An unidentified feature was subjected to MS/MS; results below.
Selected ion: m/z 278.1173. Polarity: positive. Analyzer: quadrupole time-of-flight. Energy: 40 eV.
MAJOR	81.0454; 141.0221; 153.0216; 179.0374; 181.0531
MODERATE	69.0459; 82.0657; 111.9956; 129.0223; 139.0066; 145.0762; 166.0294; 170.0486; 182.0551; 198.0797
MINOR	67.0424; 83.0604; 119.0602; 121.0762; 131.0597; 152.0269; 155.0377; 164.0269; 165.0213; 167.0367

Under [M+H]+, neutral M equals 278.1173 - 1.0073 = 277.1100 Da.
Searched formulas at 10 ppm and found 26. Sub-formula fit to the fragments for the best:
C8H13F2N7O2 +0.5 ppm, 95%
C13H16ClN5 +2.2 ppm, 99%
C11H15N7S -3.4 ppm, 98%
The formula C13H16ClN5 best accounts for the observed fragments, at +2.2 ppm and RDBE 8.
Candidate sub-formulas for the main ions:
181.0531 C9H10ClN2+, loss of C4H7N3
179.0374 C9H8ClN2+, loss of C4H9N3
153.0216 C7H6ClN2+, loss of C6H11N3
141.0221 C6H6ClN2+, loss of C7H11N3
81.0454 C4H5N2+, loss of C9H12ClN3
Assign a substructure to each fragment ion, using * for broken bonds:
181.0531 *C1CCN(c2ncccc2Cl)C1
179.0374 *C1CCN(c2ncccc2Cl)C1
81.0454 *Cc1ncc[nH]1
Verdict: C1CN(c2ncccc2Cl)CC1NCc1ncc[nH]1 (formula C13H16ClN5).
